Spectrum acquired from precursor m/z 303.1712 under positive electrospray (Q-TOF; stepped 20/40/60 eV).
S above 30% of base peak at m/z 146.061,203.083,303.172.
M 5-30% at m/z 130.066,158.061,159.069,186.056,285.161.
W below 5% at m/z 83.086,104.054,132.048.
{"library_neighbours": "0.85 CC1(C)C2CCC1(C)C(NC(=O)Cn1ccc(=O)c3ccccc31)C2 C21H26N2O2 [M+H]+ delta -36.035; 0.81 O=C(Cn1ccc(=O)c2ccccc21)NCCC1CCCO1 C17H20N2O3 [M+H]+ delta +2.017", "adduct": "[M+H]+", "candidate_formulas": "C10H22N8OS (+0.6 ppm), C17H22N2O3 (+2.9 ppm), C12H22F4N2O2 (+7.2 ppm), C10H19FN8O2 (+8.0 ppm); 22 CHNOPSFCl formulas within 10 ppm", "formula": "C17H22N2O3", "precursor_ion": "C17H23N2O3+", "fragments": "285.161 C17H21N2O2+; 203.083 C11H11N2O2+; 186.056 C11H8NO2+; 159.069 C10H9NO+; 158.061 C10H8NO+; 146.061 C9H8NO+; 130.066 C9H8N+", "groups": "amide, alcohol, benzene ring, pyridine", "smiles": "CC(C)(O)C(C)(C)NC(=O)Cn1ccc(=O)c2ccccc21", "name": "N-(3-hydroxy-2,3-dimethylbutan-2-yl)-2-(4-oxo-1,4-dihydroquinolin-1-yl)acetamide"}
